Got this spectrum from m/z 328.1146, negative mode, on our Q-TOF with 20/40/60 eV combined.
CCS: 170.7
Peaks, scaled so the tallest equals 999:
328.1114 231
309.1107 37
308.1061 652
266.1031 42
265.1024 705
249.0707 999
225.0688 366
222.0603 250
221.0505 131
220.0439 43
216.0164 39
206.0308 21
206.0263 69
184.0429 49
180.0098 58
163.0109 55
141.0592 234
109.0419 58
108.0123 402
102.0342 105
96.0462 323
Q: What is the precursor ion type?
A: [M-H]-
Q: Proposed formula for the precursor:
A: C14H19FN3O3S-
Q: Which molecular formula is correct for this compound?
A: C14H20FN3O3S
Q: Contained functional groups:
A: amide; tertiary amine; sulfonamide; benzene ring; pyrrolidine
Q: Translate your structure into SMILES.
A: CN(C)S(=O)(=O)c1cccc(CN2CC(F)CC2C(N)=O)c1
